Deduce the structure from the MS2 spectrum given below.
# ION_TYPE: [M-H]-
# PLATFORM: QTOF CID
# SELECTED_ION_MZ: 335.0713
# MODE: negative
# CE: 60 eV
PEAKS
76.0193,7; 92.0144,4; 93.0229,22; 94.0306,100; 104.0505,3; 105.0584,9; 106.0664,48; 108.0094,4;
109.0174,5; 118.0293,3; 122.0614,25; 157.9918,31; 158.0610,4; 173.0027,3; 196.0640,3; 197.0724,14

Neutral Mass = 336.0780
Precursor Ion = C15H15N2O5S-
Fragments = 157.9918 C5H4NO3S-; 106.0664 C7H8N-; 94.0306 C5H4NO-
Formula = C15H16N2O5S
Rdbe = 9
Groups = carboxylic acid, aniline nitrogen, sulfonamide, benzene ring, pyridine
Smiles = O=C(O)c1cc(NS(=O)(=O)c2ccc(OCC)nc2)ccc1C
